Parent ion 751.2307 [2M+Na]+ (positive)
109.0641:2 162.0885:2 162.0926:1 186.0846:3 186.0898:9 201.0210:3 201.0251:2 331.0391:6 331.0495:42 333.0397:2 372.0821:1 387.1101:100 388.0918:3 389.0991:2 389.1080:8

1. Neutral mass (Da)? 364.1205
2. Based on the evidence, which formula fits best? C16H20N4O4S
3. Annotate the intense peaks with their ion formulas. 331.0495 C14H11N4O4S+
4. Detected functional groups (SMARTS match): methoxy; nitrile; sulfonamide; benzene ring; pyrazole
5. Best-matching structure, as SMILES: COc1ccc(OC)c(S(=O)(=O)Nc2nn(C(C)(C)C)cc2C#N)c1
6. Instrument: Bruker timsTOF Pro 2
7. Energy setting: 60 eV
8. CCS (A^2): 269.9
